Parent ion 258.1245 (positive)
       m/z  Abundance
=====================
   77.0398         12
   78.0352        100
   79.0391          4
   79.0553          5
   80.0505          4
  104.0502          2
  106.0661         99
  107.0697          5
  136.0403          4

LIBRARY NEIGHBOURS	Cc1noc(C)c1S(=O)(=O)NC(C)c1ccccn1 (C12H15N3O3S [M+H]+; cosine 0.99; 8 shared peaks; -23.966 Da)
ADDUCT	[M+H]+
NEUTRAL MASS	257.1164
CANDIDATE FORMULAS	C8H21Cl2N5 (-0.7 ppm), C14H15N3O2 (+3.1 ppm), C8H17F2N3O4 (-5.8 ppm), C10H21ClFNO3 (-8.5 ppm); 16 CHNOPSFCl formulas within 10 ppm
FORMULA	C14H15N3O2
FRAGMENTS	136.0403 C7H6NO2+; 106.0661 C7H8N+; 80.0505 C5H6N+; 78.0352 C5H4N+; 77.0398 C6H5+
SMILES	CC(NC(=O)c1cc(C2CC2)on1)c1ccccn1
NAME	5-cyclopropyl-N-[1-(pyridin-2-yl)ethyl]-1,2-oxazole-3-carboxamide
INSTRUMENT	Bruker timsTOF Pro 2
COLLISION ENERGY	60 eV
CCS	161.5
